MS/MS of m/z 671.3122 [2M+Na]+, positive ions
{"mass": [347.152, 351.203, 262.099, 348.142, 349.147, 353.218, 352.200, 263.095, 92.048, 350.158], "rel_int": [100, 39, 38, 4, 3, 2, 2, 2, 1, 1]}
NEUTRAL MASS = 324.1620
FORMULA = C15H24N4O2S
FRAGMENTS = 262.099 C11H17N3NaOS+
RDBE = 6
SMILES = CC(C)NC(=O)N1CCCC1C(=O)Nc1ncc(C(C)C)s1
INSTRUMENT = Bruker timsTOF Pro 2
COLLISION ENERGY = 20/40/60 eV combined
CCS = 266.5
